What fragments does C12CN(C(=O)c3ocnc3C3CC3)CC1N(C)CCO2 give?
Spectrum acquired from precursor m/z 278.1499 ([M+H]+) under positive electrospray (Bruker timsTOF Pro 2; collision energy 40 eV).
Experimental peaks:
80.050: 52.6% = C5H6N+, 81.034: 22.3% = C5H5O+, 108.045: 100.0% = C6H6NO+, 109.029: 12.6% = C6H5O2+, 112.076: 9.0% = C6H10NO+, 126.092: 17.6% = C7H12NO+, 136.040: 75.1% = C7H6NO2+, 174.043: 10.9% = C9H6N2O2+
